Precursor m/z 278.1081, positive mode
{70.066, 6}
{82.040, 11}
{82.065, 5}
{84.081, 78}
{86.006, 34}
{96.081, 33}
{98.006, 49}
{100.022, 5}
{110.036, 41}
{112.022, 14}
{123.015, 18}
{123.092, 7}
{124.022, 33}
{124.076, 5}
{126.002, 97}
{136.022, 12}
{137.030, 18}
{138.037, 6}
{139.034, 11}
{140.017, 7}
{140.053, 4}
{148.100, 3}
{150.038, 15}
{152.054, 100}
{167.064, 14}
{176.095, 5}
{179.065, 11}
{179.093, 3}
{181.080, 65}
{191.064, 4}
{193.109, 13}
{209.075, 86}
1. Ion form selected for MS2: [M+H]+
2. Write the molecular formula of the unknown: C12H15N5OS
3. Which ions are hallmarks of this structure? 84.081 = tetrahydropyridinium (piperidine type)
4. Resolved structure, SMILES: O=C(Cn1cncn1)N1CCCCC1c1nccs1
5. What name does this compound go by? 1-[2-(1,3-thiazol-2-yl)piperidin-1-yl]-2-(1H-1,2,4-triazol-1-yl)ethan-1-one
6. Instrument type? Bruker timsTOF Pro 2
7. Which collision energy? 40 eV
8. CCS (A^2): 157.6
